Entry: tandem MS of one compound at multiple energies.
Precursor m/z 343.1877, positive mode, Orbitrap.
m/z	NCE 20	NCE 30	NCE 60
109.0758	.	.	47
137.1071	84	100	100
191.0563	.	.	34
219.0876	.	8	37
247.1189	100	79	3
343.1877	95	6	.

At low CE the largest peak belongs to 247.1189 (C12H15N4O2+); by high CE, 137.1071 (C8H13N2+) is largest.
Q: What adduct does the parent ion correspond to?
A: [M+H]+
Q: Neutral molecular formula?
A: C17H22N6O2
Q: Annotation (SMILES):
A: n1cc(C(=O)O)cc2nc(NCCCn3nc(C)cc3C)n(CC)c12
